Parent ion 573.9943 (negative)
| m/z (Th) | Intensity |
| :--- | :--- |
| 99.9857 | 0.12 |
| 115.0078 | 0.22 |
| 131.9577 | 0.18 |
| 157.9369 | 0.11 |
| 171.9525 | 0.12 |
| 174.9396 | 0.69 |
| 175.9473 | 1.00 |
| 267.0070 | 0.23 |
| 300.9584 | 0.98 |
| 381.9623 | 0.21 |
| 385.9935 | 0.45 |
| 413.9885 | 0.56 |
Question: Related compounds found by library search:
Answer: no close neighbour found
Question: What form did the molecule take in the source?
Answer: [M-H]-
Question: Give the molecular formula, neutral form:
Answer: C17H17N7O8S4
Question: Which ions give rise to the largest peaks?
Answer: 175.9473 C4H2NO3S2-, 131.9577 C3H2NOS2-, 115.0078 C2H3N4S-
Question: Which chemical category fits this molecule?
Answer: Lactams / Beta lactams
Question: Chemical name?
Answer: cefotetan
Question: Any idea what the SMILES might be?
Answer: COC1(NC(=O)C2SC(=C(C(N)=O)C(=O)O)S2)C(=O)N2C(C(=O)O)=C(CSc3nnnn3C)CSC21
Question: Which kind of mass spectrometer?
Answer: Orbitrap ID-X
Question: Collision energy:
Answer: NCE 15
